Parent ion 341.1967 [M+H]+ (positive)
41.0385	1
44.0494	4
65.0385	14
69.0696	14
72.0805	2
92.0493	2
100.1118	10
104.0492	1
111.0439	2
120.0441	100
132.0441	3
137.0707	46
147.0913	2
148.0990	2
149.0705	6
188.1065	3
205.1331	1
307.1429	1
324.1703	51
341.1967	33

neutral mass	340.1899
formula	C19H24N4O2
class	Benzenoids / Phenol ethers
groups	benzene ring
smiles	N=C(N)c1ccc(OCCCCCOc2ccc(C(=N)N)cc2)cc1
name	pentamidine
instrument	Orbitrap ID-X, MSn scans merged into one pseudo-MS2
collision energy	NCE 20/30/40/60 merged
